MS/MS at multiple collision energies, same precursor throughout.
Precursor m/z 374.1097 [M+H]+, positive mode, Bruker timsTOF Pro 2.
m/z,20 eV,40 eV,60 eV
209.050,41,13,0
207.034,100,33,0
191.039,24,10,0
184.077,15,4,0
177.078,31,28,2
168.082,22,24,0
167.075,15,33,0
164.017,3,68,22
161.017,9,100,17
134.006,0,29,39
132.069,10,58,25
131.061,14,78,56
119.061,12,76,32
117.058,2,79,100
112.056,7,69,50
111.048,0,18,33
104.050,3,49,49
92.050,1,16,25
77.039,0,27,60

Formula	C17H16FN5O2S
Smiles	CC(C(=O)Nc1ccccc1F)S(=O)Cc1nnnn1-c1ccccc1
